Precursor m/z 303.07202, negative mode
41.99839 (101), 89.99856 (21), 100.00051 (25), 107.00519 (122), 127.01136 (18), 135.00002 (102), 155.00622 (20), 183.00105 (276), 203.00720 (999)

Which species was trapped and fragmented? [M-H]-. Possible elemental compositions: C13H15ClF2N2O2 (+0.9 ppm), C9H16F3N2O4P (-2.2 ppm), C11H11F3N4O3 (+3.2 ppm), C17H12N4S (+3.4 ppm); 30 CHNOPSFCl formulas within 5 ppm. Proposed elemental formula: C11H11F3N4O3. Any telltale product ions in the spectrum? 41.99839 = cyanate. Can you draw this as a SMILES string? O=C1CN(C(=O)Nc2cc(C(F)(F)F)c[nH]c2=O)CCN1. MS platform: Orbitrap ID-X, MSn scans merged into one pseudo-MS2. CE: merged NCE 15/20/40/60.
